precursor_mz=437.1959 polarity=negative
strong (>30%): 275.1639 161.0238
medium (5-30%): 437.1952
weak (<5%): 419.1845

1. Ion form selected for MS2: [M-H]-
2. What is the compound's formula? C26H30O6
3. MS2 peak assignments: 275.1639 C17H23O3-; 161.0238 C9H5O3-
4. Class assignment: Flavonoids / Flavans
5. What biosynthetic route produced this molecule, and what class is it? Shikimates and Phenylpropanoids; Flavonoids; Flavanones
6. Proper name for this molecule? Kurarinone
7. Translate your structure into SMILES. C=C(C)C(CC=C(C)C)Cc1c(O)cc(OC)c2c1OC(c1ccc(O)cc1O)CC2=O
8. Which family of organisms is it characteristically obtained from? Fabaceae
9. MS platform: Orbitrap ID-X
10. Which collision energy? NCE 20
